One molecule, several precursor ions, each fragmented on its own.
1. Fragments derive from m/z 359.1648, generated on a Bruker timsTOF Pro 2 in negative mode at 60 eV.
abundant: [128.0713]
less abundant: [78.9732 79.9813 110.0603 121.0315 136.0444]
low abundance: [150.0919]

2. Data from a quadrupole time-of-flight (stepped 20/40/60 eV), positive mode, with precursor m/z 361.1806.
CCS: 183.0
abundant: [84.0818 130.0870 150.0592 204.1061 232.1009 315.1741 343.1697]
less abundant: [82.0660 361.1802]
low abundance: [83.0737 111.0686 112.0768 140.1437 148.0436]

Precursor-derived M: 360.1721 from 359.1648 as [M-H]-; 360.1733 from 361.1806 as [M+H]+.
Identify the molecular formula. C16H28N2O5S. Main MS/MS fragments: from the [M+H]+ precursor, 343.1697 C16H27N2O4S+, 315.1741 C15H27N2O3S+, 204.1061 C9H18NO2S+, 130.0870 C6H12NO2+, 84.0818 C5H10N+. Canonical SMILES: CCCCS(=O)(=O)N1CCC(C(=O)N2CCCCC2C(=O)O)CC1.
